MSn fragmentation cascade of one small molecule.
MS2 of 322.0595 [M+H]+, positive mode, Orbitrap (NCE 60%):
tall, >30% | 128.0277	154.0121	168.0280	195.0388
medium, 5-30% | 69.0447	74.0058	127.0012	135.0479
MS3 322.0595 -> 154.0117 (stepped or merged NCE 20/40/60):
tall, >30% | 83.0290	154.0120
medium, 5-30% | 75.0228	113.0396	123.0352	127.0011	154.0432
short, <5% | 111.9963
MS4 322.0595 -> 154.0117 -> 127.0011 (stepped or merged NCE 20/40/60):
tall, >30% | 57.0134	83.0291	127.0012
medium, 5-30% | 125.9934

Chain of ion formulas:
C13H13FN5S2+ -(C6H8N4S)-> C7H5FNS+ -(CHN)-> C6H4FS+
Q: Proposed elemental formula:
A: C13H12FN5S2
Q: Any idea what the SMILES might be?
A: Fc1ccc2nc(N3CCN(c4cnsn4)CC3)sc2c1
